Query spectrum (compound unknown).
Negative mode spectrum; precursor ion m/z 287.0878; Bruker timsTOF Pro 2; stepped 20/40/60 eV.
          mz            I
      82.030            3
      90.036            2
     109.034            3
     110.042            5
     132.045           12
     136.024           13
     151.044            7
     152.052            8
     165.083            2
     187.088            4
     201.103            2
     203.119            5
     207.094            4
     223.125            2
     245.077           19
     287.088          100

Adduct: [M-H]-
Formula: C12H17FN2O3S
Smiles: CC(=O)Nc1ccc(F)c(S(=O)(=O)NC(C)(C)C)c1
